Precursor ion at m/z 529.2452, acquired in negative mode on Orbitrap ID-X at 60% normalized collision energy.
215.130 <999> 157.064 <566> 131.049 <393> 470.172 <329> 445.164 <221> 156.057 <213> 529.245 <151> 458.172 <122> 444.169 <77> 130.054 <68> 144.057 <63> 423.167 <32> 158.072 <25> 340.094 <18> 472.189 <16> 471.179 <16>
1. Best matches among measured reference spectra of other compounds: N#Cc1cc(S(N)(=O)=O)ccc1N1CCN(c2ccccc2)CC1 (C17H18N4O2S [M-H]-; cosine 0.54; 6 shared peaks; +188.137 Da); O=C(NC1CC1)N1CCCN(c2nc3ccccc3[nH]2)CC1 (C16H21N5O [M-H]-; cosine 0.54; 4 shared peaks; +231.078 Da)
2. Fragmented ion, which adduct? [M-H]-
3. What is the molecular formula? C31H30N8O
4. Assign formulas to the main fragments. 470.172 C28H20N7O-, 458.172 C27H20N7O-, 445.164 C26H19N7O-, 444.169 C27H20N6O-, 423.167 C23H19N8O-, 130.054 C8H6N2-
5. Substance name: Lck Inhibitor
6. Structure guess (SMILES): Cc1cccc(C)c1-n1c(=O)c2cnc(Nc3ccc(N4CCN(C)CC4)cc3)nc2n2c3ccccc3nc12
